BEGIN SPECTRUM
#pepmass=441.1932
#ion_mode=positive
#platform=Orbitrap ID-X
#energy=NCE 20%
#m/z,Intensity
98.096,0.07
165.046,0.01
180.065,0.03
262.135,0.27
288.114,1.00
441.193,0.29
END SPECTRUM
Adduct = [M+H]+
Neutral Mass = 440.1860
Precursor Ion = C23H26FN4O4+
Fragments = 288.114 C15H15FN3O2+, 262.135 C14H17FN3O+, 98.096 C6H12N+
Formula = C23H25FN4O4
Rdbe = 13
Groups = methoxy, urea, benzene ring, piperidine, pyrimidine, aryl fluoride
Smiles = c1(OC)ccc(NC(=O)N2CCC(Cn3cnc4cc(F)ccc4c3=O)CC2)c(OC)c1
